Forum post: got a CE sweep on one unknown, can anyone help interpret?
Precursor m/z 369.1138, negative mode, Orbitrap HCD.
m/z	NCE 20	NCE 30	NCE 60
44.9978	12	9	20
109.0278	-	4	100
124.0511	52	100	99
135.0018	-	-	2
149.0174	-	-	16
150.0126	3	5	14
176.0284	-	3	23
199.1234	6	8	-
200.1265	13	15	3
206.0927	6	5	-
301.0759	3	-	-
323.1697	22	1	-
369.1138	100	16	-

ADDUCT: [M-H]-
FRAGMENTS: 176.0284 C8H6N3S-, 150.0126 C6H4N3S-, 149.0174 C7H5N2S-, 124.0511 C5H6N3O-
FORMULA: C17H18N6O2S
SMILES: COc1cc(NC(=O)C2CCCN(c3ncnc4sccc34)C2)ncn1
